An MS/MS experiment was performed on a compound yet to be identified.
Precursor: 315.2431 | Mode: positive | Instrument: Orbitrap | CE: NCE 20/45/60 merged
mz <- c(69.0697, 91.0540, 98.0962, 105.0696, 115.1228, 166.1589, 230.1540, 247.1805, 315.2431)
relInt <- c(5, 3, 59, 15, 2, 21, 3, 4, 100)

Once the [M+H]+ adduct is accounted for, M = 315.2431 - 1.0073 = 314.2358 Da.
Mass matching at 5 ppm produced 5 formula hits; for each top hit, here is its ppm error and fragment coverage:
C20H30N2O 0.0 ppm, 100%
C10H28F2N8O +1.3 ppm, 4%
C17H31FN2O2 -3.6 ppm, 78%
C13H27FN8 +4.9 ppm, 94%
For C20H30N2O, m/z 230.1540 corresponds to C15H20NO+; C13H27FN8 offers no such fragment.
Assigned: C20H30N2O; ppm error 0.0; rings + double bonds 7.
Fragment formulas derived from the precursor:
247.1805 C15H23N2O+, loss of C5H8
166.1589 C11H20N+, loss of C9H11NO
105.0696 C8H9+, loss of C12H22N2O
98.0962 C6H12N+, loss of C14H19NO
91.0540 C7H7+, loss of C13H24N2O; benzyl/tropylium
69.0697 C5H9+, loss of C15H22N2O
Substructure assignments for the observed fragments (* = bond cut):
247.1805 *N1CCC(CNC(=O)CCc2ccccc2)CC1
166.1589 *CC1CCN(C2CCCC2)CC1
105.0696 *CCc1ccccc1
91.0540 *Cc1ccccc1
Formula C20H30N2O - structure c1cccc(CCC(=O)NCC2CCN(C3CCCC3)CC2)c1.
